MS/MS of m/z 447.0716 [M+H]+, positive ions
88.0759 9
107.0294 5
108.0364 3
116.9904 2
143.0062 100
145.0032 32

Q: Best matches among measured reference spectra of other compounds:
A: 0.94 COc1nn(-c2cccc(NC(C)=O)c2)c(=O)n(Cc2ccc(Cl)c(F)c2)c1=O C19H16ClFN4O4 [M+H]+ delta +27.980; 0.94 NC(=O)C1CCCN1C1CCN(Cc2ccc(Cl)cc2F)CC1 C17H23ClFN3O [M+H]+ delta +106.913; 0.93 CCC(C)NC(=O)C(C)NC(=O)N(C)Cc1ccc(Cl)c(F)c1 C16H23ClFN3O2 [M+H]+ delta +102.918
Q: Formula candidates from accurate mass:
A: C11H21ClFN8O2PS2 (+0.9 ppm), C19H21Cl2FN2O3S (+2.1 ppm), C15H19ClF3N2O6P (+4.9 ppm), C10H22ClF2N4O7PS (+8.9 ppm); 395 CHNOPSFCl formulas within 10 ppm
Q: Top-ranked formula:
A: C19H21Cl2FN2O3S
Q: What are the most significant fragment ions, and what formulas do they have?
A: 143.0062 C7H5ClF+, 107.0294 C7H4F+, 88.0759 C4H10NO+
Q: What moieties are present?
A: tertiary amine; sulfonamide; benzene ring; morpholine; aryl fluoride; aryl chloride
Q: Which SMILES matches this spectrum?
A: Clc1ccccc1C(CNS(=O)(=O)Cc1ccc(F)c(Cl)c1)N1CCOCC1
Q: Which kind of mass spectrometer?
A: Bruker timsTOF Pro 2
Q: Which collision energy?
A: 60 eV
Q: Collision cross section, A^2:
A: 191.6
